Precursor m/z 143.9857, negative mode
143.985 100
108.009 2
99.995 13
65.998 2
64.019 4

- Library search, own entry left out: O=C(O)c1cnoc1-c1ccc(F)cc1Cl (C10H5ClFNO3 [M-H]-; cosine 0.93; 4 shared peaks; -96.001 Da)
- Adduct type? [M-H]-
- Candidate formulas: C5H4ClNO2 (-0.5 ppm), C4H4NO3P (+0.7 ppm)
- Give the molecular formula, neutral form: C5H4ClNO2
- Which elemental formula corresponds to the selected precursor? C5H3ClNO2-
- Main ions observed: 99.995 C4H3ClN-, 64.019 C4H2N-
- Calculate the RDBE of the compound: 4
- Canonical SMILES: O=c1cc(O)c(Cl)c[nH]1
- Assigned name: Gimeracil
- Which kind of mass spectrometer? Orbitrap ID-X
- Energy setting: NCE 20
